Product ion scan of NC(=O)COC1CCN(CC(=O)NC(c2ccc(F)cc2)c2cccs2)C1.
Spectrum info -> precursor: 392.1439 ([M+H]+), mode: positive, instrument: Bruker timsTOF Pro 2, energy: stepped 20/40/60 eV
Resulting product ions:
<peaks>
[191.0334, 100.0] C11H8FS+
[147.0610, 8.7]
[392.1442, 6.7] C19H23FN3O3S+
[193.0297, 5.6]
[171.0269, 2.8]
</peaks>
